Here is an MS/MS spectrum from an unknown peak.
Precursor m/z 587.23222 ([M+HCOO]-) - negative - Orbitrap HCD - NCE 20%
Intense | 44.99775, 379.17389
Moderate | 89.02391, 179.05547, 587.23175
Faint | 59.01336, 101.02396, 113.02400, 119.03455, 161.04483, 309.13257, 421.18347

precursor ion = C27H39O14-
diagnostic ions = 113.02400 = hexuronic-acid or hexose ring fragment, 59.01336 = acetate or sugar cross-ring ion
formula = C26H38O12
rdbe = 8
groups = lactone, alcohol, glycoside
smiles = CC=C1C(OC2OC(CO)C(O)C(O)C2O)OC=C2C(=O)OC3CC(C(C)CO)C(COC(=O)CC21)C3C
name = Jasminin
